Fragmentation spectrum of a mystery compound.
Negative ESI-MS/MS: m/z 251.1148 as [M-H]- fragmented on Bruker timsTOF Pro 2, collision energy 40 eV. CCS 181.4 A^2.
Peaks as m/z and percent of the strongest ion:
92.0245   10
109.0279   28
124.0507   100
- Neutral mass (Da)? 252.1222
- Determine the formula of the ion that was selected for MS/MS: C11H15N4O3-
- Interpreted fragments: 124.0507 C5H6N3O-; 109.0279 C6H5O2-; 92.0245 C4H2N3-
- Propose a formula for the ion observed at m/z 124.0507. C5H6N3O-
- what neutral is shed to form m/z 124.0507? C6H9NO2
- Neutral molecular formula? C11H16N4O3
- What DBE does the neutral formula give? 6
- Which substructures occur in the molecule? alcohol, methoxy, urea, pyrimidine
- Output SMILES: COc1nccc(NC(=O)NC2(CO)CCC2)n1
